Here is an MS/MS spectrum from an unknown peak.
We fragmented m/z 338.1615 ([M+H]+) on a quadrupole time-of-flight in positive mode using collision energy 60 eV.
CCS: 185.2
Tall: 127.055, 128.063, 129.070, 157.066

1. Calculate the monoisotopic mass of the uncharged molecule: 337.1539
2. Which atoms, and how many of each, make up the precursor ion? C18H20N5O2+
3. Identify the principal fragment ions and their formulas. 157.066 C11H9O+, 129.070 C10H9+, 128.063 C10H8+, 127.055 C10H7+
4. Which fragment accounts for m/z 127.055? C10H7+
5. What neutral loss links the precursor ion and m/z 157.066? C7H11N5O
6. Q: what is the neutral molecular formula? C18H19N5O2
7. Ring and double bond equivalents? 12
8. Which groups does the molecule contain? amide, benzene ring
9. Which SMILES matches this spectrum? Cc1nnc2n1CC(C(N)=O)N(C(=O)c1ccc3c(c1)CCC=C3)C2
